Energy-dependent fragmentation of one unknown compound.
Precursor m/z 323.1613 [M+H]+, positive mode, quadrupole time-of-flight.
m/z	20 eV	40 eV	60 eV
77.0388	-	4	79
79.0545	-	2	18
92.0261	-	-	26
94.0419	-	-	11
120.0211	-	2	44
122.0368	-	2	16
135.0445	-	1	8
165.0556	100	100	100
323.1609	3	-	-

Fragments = 165.0556 C9H9O3+; 122.0368 C7H6O2+; 120.0211 C7H4O2+; 94.0419 C6H6O+; 92.0261 C6H4O+; 79.0545 C6H7+; 77.0388 C6H5+
Formula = C16H22N2O5
Smiles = COCC1(C(N)=O)CCCN1Cc1cc(OC)c2c(c1)OCO2
